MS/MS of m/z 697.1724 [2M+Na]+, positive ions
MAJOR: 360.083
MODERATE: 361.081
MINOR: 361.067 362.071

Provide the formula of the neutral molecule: C15H19N3O2S2
Formula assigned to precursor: C30H38N6NaO4S4+
Unsaturation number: 8
Instrument: Bruker timsTOF Pro 2
CE: 20 eV
Collision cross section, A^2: 255.4
